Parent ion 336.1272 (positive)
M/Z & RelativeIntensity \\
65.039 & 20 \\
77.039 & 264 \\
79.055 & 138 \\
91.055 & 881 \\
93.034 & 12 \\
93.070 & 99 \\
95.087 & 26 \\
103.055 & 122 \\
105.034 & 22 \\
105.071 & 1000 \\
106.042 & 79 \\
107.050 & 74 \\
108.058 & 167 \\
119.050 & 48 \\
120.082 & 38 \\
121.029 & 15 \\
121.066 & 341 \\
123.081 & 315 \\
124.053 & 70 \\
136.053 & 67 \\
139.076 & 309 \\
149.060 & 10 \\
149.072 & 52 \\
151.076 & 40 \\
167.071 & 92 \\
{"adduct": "[M+H]+", "neutral_mass": "335.1191", "formula": "C17H21NO4S", "fragments": "121.066 C8H9O+; 105.071 C8H9+; 91.055 C7H7+", "diagnostic_ions": "91.055 = benzyl/tropylium, 77.039 = phenyl", "smiles": "COc1cc(S(=O)(=O)NCCc2ccccc2)c(OC)cc1C", "instrument": "Bruker timsTOF Pro 2", "collision_energy": "40 eV", "ccs": "175.6"}
